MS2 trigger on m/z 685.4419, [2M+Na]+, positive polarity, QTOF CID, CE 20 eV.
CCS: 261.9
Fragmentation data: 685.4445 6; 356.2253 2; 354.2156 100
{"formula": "C19H29N3O2", "fragments": "354.2156 C19H29N3NaO2+", "rdbe": "7"}
